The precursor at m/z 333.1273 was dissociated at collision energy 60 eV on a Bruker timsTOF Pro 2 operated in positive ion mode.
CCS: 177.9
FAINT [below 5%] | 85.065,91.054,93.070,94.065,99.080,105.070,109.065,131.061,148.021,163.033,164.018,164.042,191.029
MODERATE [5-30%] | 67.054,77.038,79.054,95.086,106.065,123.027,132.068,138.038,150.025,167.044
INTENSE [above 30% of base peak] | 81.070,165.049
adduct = [M+H]+
neutral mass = 332.1195
precursor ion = C17H21N2O3S+
fragments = 165.049 C8H9N2S+; 150.025 C7H6N2S+; 106.065 C7H8N+; 95.086 C7H11+; 81.070 C6H9+; 79.054 C6H7+; 77.038 C6H5+; 67.054 C5H7+
diagnostic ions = 77.038 = phenyl
formula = C17H20N2O3S
rdbe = 9
groups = carboxylic acid; amide; benzene ring; thiazole
smiles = Cc1ccc2nc(NC(=O)CC3(CC(=O)O)CCCC3)sc2c1
